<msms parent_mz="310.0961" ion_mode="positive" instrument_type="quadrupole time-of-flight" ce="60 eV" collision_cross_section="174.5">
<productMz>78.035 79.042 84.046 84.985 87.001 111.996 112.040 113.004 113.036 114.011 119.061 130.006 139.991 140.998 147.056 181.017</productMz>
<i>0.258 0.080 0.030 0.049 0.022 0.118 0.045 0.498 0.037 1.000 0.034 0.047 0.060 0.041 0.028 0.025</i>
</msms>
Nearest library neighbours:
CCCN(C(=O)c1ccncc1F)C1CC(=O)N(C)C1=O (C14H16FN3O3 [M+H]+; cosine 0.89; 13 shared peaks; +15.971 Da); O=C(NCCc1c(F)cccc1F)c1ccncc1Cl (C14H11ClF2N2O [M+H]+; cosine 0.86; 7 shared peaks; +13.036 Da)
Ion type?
[M+H]+
Neutral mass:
309.0880
Formula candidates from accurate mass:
C12H15N5O3S (-2.4 ppm), C14H16ClN3O3 (+2.6 ppm), C12H18ClF2N3S (+3.3 ppm), C9H13F6N3O2 (-7.7 ppm), C15H11N5O3 (+8.5 ppm); 51 CHNOPSFCl formulas within 10 ppm
Neutral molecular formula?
C14H16ClN3O3
Interpreted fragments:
139.991 C6H3ClNO+; 114.011 C5H5ClN+; 111.996 C5H3ClN+; 79.042 C5H5N+; 78.035 C5H4N+
SMILES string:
CCCN(C(=O)c1ccncc1Cl)C1CC(=O)N(C)C1=O
